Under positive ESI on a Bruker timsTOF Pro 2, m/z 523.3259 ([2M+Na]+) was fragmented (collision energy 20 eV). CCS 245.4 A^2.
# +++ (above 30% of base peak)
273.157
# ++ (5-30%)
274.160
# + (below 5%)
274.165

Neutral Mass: 250.1681
Formula: C14H22N2O2
Fragments: 273.157 C14H22N2NaO2+
